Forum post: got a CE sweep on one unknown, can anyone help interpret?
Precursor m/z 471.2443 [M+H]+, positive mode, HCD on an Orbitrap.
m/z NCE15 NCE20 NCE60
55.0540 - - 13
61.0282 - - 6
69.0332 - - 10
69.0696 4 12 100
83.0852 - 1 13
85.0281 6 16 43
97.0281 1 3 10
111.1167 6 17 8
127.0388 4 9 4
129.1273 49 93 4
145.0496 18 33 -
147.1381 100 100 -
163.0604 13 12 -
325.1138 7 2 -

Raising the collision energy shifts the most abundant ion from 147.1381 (C8H19O2+) to 69.0696 (C5H9+).
Formula	C20H38O12
Class	Lipids and lipid-like molecules > Fatty Acyls > Fatty acyl glycosides
Smiles	CC(C)CCC(O)CCOC1OC(CO)C(O)C(O)C1OC1OC(CO)C(O)C(O)C1O
